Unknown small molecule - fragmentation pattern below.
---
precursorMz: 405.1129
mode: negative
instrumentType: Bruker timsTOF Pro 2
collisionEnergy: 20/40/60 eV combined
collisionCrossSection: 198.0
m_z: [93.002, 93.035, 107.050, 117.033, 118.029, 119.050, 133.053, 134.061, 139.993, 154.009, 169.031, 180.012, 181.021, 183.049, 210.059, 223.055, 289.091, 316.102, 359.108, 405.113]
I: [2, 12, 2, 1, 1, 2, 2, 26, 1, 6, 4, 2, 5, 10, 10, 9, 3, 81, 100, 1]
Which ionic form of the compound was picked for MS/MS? [M+HCOO]-. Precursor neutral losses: CH2O2 (formic acid from the adduct) to 359.108. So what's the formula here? C18H20N2O4S. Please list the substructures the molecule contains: sulfone; urea; benzene ring. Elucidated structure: CCS(=O)(=O)c1ccc(CNC(=O)NC2COc3ccccc32)cc1.
